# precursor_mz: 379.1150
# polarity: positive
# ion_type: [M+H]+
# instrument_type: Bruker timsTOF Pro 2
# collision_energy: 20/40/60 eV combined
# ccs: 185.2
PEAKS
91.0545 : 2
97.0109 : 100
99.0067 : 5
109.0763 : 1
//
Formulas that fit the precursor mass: C18H22N2O3S2 (+1.4 ppm), C23H16F2O3 (+2.6 ppm), C15H26ClF3OS2 (+3.1 ppm), C13H23ClN6OS2 (+3.7 ppm), C15H20F2N2O5S (+4.3 ppm); 149 CHNOPSFCl formulas within 10 ppm
What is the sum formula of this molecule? C18H22N2O3S2
What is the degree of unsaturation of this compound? 9
SMILES: Cc1ccc(S(=O)(=O)N2CCCC2C(=O)N(C)Cc2cccs2)cc1
